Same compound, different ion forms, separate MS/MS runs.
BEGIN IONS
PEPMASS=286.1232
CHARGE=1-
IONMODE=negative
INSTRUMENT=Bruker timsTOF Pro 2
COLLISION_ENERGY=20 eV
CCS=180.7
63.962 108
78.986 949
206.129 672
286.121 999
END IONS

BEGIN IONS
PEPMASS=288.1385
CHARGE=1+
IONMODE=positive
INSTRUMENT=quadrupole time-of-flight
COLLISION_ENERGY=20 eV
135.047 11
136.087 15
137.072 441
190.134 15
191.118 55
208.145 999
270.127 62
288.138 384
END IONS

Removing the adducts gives 287.1305 from 286.1232 as [M-H]-, 287.1312 from 288.1385 as [M+H]+.
MolecularFormula:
C12H21N3O3S
Fragment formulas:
from the [M-H]- precursor, 206.129 C11H16N3O-; 78.986 CH3O2S-; 63.962 O2S-
Give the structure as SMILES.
CC(C)c1cc(C(=O)NCC(C)(C)S(C)(=O)=O)n[nH]1
